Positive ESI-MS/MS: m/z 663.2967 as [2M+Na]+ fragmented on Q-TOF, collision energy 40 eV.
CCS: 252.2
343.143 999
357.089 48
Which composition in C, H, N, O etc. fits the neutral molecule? C17H21FN2O3
Q: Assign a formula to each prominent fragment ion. 343.143 C17H21FN2NaO3+
